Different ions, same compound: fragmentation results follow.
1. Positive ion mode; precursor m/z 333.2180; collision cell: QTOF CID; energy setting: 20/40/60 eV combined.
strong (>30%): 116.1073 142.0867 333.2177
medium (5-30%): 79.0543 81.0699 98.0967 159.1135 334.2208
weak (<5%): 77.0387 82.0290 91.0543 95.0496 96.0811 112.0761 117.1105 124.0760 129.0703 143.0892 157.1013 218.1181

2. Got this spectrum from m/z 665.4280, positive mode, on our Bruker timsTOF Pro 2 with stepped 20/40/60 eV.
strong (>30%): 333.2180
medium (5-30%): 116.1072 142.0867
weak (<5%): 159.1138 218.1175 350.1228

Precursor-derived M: 332.2107 from 333.2180 as [M+H]+; 332.2104 from 665.4280 as [2M+H]+.
Elemental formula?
C19H28N2O3
Assigned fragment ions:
from the [2M+H]+ precursor, 333.2180 C19H29N2O3+, 142.0867 C7H12NO2+, 116.1072 C6H14NO+
Structure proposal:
CC1CN(C(=O)NCC2(c3ccccc3)CCOCC2)CC1CO
